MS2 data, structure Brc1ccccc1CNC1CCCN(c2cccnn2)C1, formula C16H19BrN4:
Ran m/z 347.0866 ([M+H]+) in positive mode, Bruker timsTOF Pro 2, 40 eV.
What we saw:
# 5-30%
134.072 108.056 168.966 120.056
# >30%
162.103
